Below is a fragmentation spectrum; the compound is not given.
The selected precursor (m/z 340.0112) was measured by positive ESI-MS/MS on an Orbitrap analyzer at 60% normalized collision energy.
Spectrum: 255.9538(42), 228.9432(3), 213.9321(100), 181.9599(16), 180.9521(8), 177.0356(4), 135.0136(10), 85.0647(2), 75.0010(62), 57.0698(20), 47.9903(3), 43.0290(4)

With [M+H]+ as the ion type, we get M = 340.0112 - 1.0073 = 339.0039.
The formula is C13H14BrN3OS (-0.5 ppm, RDBE 8).
So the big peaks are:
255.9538 C8H7BrN3S+, loss of C5H8O
177.0356 C8H7N3S+, loss of C5H8BrO
57.0698 C4H9+, loss of C9H6BrN3OS; butyl cation
Everything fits CC(C)CC(=O)Nc1nc(-c2ccc(Br)cc2)ns1, a C13H14BrN3OS molecule.
